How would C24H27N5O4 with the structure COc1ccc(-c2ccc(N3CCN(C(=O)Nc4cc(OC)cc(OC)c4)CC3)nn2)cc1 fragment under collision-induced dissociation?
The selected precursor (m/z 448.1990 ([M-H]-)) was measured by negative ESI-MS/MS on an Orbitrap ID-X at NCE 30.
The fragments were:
moz = { 269.1396, 254.1162, 200.0818, 198.0662, 152.0707 };
RelativeIntensity = { 100, 5, 9, 3, 13 };
assignment = ["C15H17N4O-", "", "", "", ""]
